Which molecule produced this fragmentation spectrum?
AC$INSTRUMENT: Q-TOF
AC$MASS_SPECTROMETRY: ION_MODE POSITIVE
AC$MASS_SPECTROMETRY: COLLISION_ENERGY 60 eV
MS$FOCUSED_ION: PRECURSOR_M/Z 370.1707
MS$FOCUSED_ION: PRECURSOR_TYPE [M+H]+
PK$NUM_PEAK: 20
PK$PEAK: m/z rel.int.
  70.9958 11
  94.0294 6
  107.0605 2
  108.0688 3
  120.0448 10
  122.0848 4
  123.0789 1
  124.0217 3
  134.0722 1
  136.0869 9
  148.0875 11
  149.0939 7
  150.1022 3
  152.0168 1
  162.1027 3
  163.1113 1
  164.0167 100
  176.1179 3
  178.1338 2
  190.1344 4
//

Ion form [M+H]+; neutral M computed as 370.1707 - 1.0073 = 369.1634.
Candidate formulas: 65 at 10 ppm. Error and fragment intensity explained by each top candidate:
C19H23N5OS +3.0 ppm, 100%
C16H21F2N5O3 +5.9 ppm, 100%
C16H27N5OS2 -6.2 ppm, 100%
C14H23F4N5S +6.5 ppm, 100%
Candidates C19H23N5OS and C16H21F2N5O3 share identical fragment coverage; final call C19H23N5OS (+3.0 ppm, RDBE 11).
Explaining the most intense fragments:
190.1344 C11H16N3+, loss of C8H8N2OS
176.1179 C10H14N3+, loss of C9H10N2OS
164.0167 C8H6NOS+, loss of C11H18N4
150.1022 C8H12N3+, loss of C11H12N2OS
148.0875 C8H10N3+, loss of C11H14N2OS
136.0869 C7H10N3+, loss of C12H14N2OS
108.0688 C6H8N2+, loss of C13H16N3OS
Matched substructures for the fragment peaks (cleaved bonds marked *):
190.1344 *C1CCCN(c2cc(CC)ncn2)C1
164.0167 *Cc1cnc(-c2ccco2)s1
108.0688 *c1cc(CC)ncn1
These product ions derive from CCc1cc(N2CCCC(NCc3cnc(-c4ccco4)s3)C2)ncn1, molecular formula C19H23N5OS.
